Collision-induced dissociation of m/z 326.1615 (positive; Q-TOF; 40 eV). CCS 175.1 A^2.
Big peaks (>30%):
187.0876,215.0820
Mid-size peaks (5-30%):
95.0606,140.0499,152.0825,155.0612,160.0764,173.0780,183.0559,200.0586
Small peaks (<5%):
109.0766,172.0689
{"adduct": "[M+H]+", "formula": "C17H19N5O2", "fragments": "215.0820 C12H11N2O2+; 187.0876 C11H11N2O+; 183.0559 C11H7N2O+; 160.0764 C10H10NO+; 155.0612 C10H7N2+; 152.0825 C7H10N3O+; 140.0499 C10H6N+; 95.0606 C5H7N2+", "smiles": "COc1cc(CNC(=O)NCc2cnn(C)c2)c2ccccc2n1", "name": "1-[(2-methoxyquinolin-4-yl)methyl]-3-[(1-methyl-1H-pyrazol-4-yl)methyl]urea"}
